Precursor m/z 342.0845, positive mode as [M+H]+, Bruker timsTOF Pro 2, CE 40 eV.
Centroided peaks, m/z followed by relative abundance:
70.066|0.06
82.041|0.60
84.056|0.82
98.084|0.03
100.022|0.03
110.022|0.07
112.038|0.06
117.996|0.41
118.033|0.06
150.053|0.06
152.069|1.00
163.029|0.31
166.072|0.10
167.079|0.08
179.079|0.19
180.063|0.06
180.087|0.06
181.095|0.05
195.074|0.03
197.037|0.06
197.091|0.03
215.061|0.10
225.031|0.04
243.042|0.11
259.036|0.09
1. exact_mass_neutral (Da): 341.0769
2. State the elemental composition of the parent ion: C10H15F3N5O3S+
3. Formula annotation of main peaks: 152.069 C6H9F3N+; 117.996 C3H4NO2S+; 84.056 C3H6N3+
4. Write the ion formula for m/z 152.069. C6H9F3N+
5. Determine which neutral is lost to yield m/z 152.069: C4H6N4O3S
6. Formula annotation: C10H14F3N5O3S
7. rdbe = 5
8. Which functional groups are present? lactam; sulfonamide; trifluoromethyl
9. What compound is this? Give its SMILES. Cn1nncc1S(=O)(=O)NC1CCCN(CC(F)(F)F)C1=O
